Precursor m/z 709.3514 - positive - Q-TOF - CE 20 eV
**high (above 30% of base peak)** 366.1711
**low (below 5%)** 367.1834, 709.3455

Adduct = [2M+Na]+
Neutral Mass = 343.1808
Formula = C18H22FN5O
